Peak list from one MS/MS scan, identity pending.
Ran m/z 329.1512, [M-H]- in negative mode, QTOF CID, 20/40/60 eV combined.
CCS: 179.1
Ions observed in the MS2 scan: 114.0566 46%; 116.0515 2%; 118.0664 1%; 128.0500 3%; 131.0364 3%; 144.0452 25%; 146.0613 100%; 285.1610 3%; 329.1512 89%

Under [M-H]-, neutral M equals 329.1512 + 1.0073 = 330.1585 Da.
Exam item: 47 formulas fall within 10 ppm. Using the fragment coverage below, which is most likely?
C11H22N8O2S -0.5 ppm, 100%
C18H22N2O4 +1.6 ppm, 100%
C12H23N6O3P +4.7 ppm, 100%
C16H19FN6O -5.9 ppm, 98%
C11H19FN8O3 +6.2 ppm, 100%
Result: C18H22N2O4 (+1.6 ppm, RDBE 9). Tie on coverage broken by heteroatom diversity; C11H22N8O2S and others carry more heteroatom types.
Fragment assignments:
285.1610 C17H21N2O2-, loss of carbon dioxide (CO2)
146.0613 C9H8NO-, loss of C9H13NO3
144.0452 C9H6NO-, loss of C9H15NO3
114.0566 C5H8NO2-, loss of C13H13NO2
Q: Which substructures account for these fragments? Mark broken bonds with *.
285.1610 *C1CCN(C(=O)CCCN2C(=O)CCc3ccccc32)C1
146.0613 *N1C(=O)CCc2ccccc21
144.0452 *N1C(=O)CCc2ccccc21
114.0566 *N1CCC(C(=O)O)C1
Best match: 1-[4-(2-oxo-1,2,3,4-tetrahydroquinolin-1-yl)butanoyl]pyrrolidine-3-carboxylic acid (C18H22N2O4), SMILES O=C(O)C1CCN(C(=O)CCCN2C(=O)CCc3ccccc32)C1
